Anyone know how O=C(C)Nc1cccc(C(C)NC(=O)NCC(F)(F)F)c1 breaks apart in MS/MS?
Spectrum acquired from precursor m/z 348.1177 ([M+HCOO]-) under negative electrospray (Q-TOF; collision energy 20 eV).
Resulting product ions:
major (> 30 %): 302.1125 [C13H15F3N3O2-]
moderate (5–30 %): 177.1038 [C10H13N2O-], 203.0828 [C11H11N2O2-], 282.1067
minor (≤ 5 %): 260.1025 [C11H13F3N3O-]
